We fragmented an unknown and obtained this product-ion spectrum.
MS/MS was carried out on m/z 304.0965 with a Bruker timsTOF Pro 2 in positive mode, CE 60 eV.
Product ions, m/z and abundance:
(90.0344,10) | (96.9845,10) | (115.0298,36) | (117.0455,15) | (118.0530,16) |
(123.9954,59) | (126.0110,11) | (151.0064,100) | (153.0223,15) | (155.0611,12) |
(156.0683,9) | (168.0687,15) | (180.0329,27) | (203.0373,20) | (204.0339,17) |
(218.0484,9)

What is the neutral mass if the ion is [M+H]+? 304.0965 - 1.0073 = 303.0892 Da.
54 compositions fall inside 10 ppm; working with C14H14ClN5O (+1.8 ppm; RDBE 10).
Annotated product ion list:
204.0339 C10H7ClN3+, loss of C4H8N2O
203.0373 C11H8ClN2+, loss of C3H7N3O
180.0329 C8H7ClN3+, loss of C6H8N2O
151.0064 C7H4ClN2+, loss of C7H11N3O
123.9954 C6H3ClN+, loss of C8H12N4O
118.0530 C7H6N2+, loss of C7H9ClN3O
115.0298 C7H3N2+, loss of C7H12ClN3O
Assigned: 5-chloro-4-methyl-2-[3-(3-methyl-1,2,4-oxadiazol-5-yl)pyrrolidin-1-yl]pyridine-3-carbonitrile / C14H14ClN5O / Cc1noc(C2CCN(c3ncc(Cl)c(C)c3C#N)C2)n1
